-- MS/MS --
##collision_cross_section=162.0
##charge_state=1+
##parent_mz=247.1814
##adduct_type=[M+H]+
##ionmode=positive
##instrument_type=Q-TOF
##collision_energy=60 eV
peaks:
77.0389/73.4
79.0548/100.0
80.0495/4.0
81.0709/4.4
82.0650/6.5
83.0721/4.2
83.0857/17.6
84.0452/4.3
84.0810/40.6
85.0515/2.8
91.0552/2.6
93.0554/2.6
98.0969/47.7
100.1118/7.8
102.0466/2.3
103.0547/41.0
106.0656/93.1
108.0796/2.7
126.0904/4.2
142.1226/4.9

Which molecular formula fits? C15H22N2O
Does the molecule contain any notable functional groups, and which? amide; primary amine; benzene ring; piperidine
Structure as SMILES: CC1CCCN(C(=O)CC(N)c2ccccc2)C1
